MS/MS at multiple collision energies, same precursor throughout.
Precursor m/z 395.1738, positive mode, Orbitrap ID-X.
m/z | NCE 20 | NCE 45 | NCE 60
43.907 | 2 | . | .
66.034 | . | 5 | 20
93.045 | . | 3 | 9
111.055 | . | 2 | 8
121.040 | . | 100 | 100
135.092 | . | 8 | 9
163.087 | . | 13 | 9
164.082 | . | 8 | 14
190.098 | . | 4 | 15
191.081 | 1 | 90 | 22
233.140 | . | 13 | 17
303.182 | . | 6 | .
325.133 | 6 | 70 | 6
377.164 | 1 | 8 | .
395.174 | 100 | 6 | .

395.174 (C18H27N4O4S+) dominates at low energy and 121.040 (C6H5N2O+) at high energy.
1. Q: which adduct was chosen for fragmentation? [M+H]+
2. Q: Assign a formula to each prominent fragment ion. 325.133 C14H21N4O3S+, 233.140 C12H17N4O+, 191.081 C10H11N2O2+, 190.098 C10H12N3O+, 164.082 C8H10N3O+, 163.087 C9H11N2O+, 121.040 C6H5N2O+, 66.034 C4H4N+
3. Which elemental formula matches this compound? C18H26N4O4S
4. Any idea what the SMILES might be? CC(C)C(=O)Nc1cc(C(=O)N2CCN(C3CCS(=O)(=O)C3)CC2)ccn1
